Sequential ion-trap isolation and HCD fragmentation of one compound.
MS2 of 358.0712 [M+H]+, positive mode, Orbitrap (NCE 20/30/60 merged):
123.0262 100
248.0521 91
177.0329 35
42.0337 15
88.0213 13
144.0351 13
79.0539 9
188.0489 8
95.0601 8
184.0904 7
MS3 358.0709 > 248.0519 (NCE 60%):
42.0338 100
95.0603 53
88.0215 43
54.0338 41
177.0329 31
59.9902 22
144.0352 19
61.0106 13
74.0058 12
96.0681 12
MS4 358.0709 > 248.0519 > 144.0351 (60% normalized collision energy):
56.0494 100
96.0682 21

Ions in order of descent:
C14H20N3O2S3+ -(C6H6S)-> C8H14N3O2S2+
State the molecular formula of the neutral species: C14H19N3O2S3. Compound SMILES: Cc1nc(S(=O)(=O)N2CCSC(c3cccs3)CC2)cn1C.
